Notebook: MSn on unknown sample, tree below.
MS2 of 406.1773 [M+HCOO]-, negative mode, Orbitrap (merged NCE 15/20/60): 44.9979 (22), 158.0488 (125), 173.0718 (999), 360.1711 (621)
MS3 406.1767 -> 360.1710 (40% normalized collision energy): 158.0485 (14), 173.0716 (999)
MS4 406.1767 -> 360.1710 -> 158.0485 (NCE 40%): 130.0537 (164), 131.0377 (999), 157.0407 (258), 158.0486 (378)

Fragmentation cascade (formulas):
C23H24N3O4- -(CH2O2)-> C22H22N3O2- -(C13H16NO)-> C9H6N2O-
{"formula": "C22H23N3O2", "smiles": "Cn1c(=O)ccc2ccc(NC(=O)NC3(C)CCCc4ccccc43)cc21"}
